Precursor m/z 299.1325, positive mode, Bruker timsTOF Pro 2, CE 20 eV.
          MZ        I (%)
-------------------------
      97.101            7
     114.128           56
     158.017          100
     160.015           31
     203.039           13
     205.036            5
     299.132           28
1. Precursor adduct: [M+H]+
2. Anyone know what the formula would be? C15H20ClFN2O
3. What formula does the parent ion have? C15H21ClFN2O+
4. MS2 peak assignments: 203.039 C8H9ClFN2O+, 158.017 C7H6ClFN+, 114.128 C7H16N+, 97.101 C7H13+
5. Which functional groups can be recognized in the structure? amide; aniline nitrogen; benzene ring; aryl fluoride; aryl chloride
6. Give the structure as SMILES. c1(NCC(=O)NC2CCC(C)CC2)ccc(Cl)cc1F
